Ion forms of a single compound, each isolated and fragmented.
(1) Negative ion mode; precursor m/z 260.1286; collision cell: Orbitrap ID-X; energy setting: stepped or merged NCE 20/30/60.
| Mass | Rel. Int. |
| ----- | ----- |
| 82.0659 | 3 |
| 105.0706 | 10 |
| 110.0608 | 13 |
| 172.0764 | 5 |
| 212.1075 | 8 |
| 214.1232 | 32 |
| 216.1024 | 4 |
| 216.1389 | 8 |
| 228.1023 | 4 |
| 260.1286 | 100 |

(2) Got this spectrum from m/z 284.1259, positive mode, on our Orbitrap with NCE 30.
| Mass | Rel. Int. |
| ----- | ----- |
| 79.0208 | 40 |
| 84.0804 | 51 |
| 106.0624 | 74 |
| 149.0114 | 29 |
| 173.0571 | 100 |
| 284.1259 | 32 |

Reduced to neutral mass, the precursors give 261.1359 from 260.1286 as [M-H]-, 261.1367 from 284.1259 as [M+Na]+.
Formula: C15H19NO3
Fragments: from the [M-H]- precursor, 216.1389 C14H18NO-, 214.1232 C14H16NO-, 212.1075 C14H14NO-, 110.0608 C6H8NO-, 105.0706 C8H9-
Smiles: Cc1cc(C)cc(C(=O)N2CCCCC2C(=O)O)c1
Name: 1-(3,5-DIMETHYLBENZOYL)PIPERIDINE-2-CARBOXYLIC ACID
